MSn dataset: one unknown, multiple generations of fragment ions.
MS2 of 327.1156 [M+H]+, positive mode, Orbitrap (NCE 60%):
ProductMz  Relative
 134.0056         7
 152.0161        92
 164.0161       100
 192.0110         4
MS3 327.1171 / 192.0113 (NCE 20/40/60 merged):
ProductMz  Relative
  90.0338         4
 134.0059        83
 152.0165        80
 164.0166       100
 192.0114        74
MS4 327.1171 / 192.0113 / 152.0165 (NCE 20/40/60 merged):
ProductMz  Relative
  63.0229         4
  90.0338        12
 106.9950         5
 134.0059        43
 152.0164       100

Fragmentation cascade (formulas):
C18H19N2O2S+, minus C9H13N gives C9H6NO2S+, minus C2O gives C7H6NOS+
FORMULA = C18H18N2O2S
SMILES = CC(C)c1cccc(NC(=O)Cn2ccc3sccc3c2=O)c1
NAME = 2-{4-OXO-4H,5H-THIENO[3,2-C]PYRIDIN-5-YL}-N-[3-(PROPAN-2-YL)PHENYL]ACETAMIDE
